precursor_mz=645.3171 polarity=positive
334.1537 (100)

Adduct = [2M+Na]+
Neutral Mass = 311.1634
Formula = C18H21N3O2
Precursor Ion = C36H42N6NaO4+
Fragments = 334.1537 C18H21N3NaO2+
Instrument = Bruker timsTOF Pro 2
Collision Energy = stepped 20/40/60 eV
Ccs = 270.5
